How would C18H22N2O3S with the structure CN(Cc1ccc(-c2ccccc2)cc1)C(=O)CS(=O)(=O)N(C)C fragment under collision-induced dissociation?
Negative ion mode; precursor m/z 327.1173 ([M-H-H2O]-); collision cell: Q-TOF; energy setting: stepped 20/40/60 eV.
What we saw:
177.0703 , 999 (C6H13N2O2S-); 327.1187 , 729 (C18H19N2O2S-); 93.9973 , 150 (CH4NO2S-); 162.0469 , 67 (C5H10N2O2S-); 146.0612 , 51 (C9H8NO-); 63.9631 , 49 (O2S-); 120.0129 , 45 (C3H6NO2S-); 78.9736 , 37; 78.9860 , 34 (CH3O2S-); 144.0453 , 28 (C9H6NO-)
CCS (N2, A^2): 182.4
